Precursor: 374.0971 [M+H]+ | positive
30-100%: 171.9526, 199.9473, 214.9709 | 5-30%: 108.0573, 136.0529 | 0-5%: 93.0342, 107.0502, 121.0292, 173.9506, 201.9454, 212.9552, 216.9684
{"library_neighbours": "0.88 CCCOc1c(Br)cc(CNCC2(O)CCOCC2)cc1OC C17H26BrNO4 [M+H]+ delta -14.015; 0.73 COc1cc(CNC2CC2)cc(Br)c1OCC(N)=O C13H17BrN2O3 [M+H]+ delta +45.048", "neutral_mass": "373.0889", "formula": "C16H24BrNO4", "fragments": "214.9709 C8H8BrO2+; 199.9473 C7H5BrO2+; 171.9526 C6H5BrO+; 108.0573 C7H8O+; 107.0502 C7H7O+; 93.0342 C6H5O+", "smiles": "CCOc1c(Br)cc(CNCC2(O)CCOCC2)cc1OC", "instrument": "Bruker timsTOF Pro 2", "collision_energy": "60 eV", "ccs": "184.3"}
